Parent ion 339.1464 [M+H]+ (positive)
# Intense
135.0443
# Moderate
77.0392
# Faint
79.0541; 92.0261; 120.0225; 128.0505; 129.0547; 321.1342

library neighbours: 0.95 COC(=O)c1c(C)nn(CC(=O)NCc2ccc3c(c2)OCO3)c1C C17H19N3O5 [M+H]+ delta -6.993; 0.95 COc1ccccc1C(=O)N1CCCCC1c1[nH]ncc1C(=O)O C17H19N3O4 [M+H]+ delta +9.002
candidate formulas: C16H23N2O4P (-1.2 ppm), C10H22F4N4O2S (-2.5 ppm), C18H18N4O3 (+3.6 ppm), C16H20F2N4S (+4.3 ppm); 51 CHNOPSFCl formulas within 10 ppm
formula: C18H18N4O3
fragments: 135.0443 C8H7O2+, 77.0392 C6H5+
groups: amide; methoxy; benzene ring
smiles: c1ccc(C(=O)Nc2cccc(OCCn3cncn3)c2)c(OC)c1
instrument: Bruker timsTOF Pro 2
collision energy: 40 eV
ccs: 175.9
